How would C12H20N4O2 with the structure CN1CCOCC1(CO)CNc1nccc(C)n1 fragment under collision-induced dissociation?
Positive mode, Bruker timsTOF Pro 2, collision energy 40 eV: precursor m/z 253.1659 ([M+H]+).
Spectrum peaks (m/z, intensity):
70.065:12 72.081:43 82.065:10 86.096:21 88.076:61 93.045:30 96.081:25 114.092:53 122.072:100 126.092:97 144.102:22 148.088:52 160.088:38 162.103:12 178.098:21
